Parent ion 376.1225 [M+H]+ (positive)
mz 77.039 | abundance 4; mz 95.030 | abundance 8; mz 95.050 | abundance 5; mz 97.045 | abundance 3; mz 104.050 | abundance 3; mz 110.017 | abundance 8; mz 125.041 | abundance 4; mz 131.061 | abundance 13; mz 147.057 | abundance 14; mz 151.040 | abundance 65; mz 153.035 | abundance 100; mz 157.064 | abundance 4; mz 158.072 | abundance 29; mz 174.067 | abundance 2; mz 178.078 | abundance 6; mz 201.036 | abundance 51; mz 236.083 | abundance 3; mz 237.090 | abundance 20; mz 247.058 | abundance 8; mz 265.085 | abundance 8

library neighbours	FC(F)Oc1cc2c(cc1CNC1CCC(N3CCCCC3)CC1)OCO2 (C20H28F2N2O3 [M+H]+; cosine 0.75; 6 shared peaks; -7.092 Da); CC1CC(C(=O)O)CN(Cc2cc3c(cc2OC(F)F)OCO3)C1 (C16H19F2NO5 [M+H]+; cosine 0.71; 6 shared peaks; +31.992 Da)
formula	C17H15F2N5O3
diagnostic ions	77.039 = phenyl
smiles	c1(OC)ccc(C(=O)Nc2cc(-n3cnnn3)ccc2C)c(OC(F)F)c1
instrument	Bruker timsTOF Pro 2
collision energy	40 eV
ccs	192.3
